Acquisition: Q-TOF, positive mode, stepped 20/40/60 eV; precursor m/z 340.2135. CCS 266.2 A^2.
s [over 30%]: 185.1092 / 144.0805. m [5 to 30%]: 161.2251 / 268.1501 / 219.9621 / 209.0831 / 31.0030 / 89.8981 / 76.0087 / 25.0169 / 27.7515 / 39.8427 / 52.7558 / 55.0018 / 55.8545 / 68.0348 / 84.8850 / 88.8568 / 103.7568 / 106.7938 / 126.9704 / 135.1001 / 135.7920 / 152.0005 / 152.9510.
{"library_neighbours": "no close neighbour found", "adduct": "[M+H]+", "neutral_mass": "339.2059", "formula": "C19H25N5O", "fragments": "68.0348 C3H4N2+", "smiles": "n1nc(C(C)N(C)Cc2c(C)nn(-c3ccccc3)c2C)oc1CC"}
